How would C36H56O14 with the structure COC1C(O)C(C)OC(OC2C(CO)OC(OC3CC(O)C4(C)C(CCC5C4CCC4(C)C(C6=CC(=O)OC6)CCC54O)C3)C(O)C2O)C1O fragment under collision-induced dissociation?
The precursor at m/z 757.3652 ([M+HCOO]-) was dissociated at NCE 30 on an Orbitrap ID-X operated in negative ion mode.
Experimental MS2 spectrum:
(71.014,99)
(73.029,35)
(85.029,31)
(89.024,39)
(101.024,92)
(113.024,79)
(161.046,100)
(389.233,31)
